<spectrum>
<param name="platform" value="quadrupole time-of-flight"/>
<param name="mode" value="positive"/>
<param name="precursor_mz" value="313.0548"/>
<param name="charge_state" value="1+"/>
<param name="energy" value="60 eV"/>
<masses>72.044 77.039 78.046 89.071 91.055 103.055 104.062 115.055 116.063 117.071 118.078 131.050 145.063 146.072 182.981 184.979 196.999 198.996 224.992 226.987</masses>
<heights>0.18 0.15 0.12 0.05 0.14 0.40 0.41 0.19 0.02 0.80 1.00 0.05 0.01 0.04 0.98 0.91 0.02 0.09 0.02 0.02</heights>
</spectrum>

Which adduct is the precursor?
[M+H]+
Uncharged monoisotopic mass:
312.0473
Give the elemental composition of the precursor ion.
C13H18BrN2O2+
Assign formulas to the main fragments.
182.981 C8H8Br+; 118.078 C9H10+; 117.071 C9H9+; 115.055 C9H7+; 104.062 C8H8+; 103.055 C8H7+; 77.039 C6H5+; 72.044 C3H6NO+
Peak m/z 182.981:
C8H8Br+
Identify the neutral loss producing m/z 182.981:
C5H10N2O2
What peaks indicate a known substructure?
91.055 = benzyl/tropylium; 77.039 = phenyl
Elemental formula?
C13H17BrN2O2
IHD?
6
What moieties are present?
amide, benzene ring, aryl bromide
Any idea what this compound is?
3-(4-bromo-3-methylphenyl)-N-(2-carbamoylethyl)propanamide
Deduced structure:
Cc1cc(CCC(=O)NCCC(N)=O)ccc1Br
